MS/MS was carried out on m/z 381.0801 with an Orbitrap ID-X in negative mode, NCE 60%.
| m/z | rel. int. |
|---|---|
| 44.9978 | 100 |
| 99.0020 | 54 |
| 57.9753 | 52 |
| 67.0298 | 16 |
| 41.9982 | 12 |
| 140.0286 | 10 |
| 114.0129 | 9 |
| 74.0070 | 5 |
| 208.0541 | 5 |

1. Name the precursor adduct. [M+HCOO]-
2. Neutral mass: 336.0812
3. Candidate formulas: C12H17F5O3S (+0.1 ppm), C15H17ClN4OS (+2.2 ppm), C8H19F2N4O4PS (-4.1 ppm), C9H19ClF2N4O3S (-4.6 ppm); 50 CHNOPSFCl formulas within 5 ppm
4. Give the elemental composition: C15H17ClN4OS
5. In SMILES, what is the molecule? Cc1nnc(N2CC(NC(=O)CCc3cccc(Cl)c3)C2)s1
